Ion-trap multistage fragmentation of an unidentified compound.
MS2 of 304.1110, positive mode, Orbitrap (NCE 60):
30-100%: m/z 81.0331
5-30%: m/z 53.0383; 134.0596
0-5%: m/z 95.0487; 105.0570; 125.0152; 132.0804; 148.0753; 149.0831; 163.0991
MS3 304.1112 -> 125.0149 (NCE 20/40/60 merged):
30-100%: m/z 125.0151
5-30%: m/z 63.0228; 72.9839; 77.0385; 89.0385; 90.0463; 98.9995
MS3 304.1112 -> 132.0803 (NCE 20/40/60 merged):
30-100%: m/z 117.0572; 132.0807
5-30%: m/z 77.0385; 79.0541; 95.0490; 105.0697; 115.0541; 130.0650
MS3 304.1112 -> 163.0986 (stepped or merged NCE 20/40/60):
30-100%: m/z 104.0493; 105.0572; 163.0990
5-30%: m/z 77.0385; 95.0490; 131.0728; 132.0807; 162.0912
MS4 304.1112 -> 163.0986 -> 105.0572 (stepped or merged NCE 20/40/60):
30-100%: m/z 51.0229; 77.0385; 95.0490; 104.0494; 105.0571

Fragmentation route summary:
C15H18N3O2S+ -(C6H8N2O2S)-> C9H10N+
Which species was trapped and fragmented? [M+H]+. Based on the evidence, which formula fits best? C15H17N3O2S. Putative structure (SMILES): COc1ccc(C(C)=NNC(=S)NCc2ccco2)cc1.
